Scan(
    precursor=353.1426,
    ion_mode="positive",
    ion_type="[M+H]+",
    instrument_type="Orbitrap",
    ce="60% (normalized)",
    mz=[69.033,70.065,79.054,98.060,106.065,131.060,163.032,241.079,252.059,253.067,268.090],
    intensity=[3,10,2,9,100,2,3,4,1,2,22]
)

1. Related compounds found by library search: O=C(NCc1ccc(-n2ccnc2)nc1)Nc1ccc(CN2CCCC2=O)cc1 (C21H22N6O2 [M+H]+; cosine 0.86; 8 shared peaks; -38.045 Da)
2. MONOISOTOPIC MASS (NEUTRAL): 352.1358
3. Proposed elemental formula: C19H20N4OS
4. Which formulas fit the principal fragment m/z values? 268.090 C15H14N3S+; 163.032 C8H7N2S+; 106.065 C7H8N+; 98.060 C5H8NO+; 70.065 C4H8N+
5. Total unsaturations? 12
6. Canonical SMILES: N(c1ccc(CN2CCCC2=O)cc1)c1ncnc2sc(CC)cc12
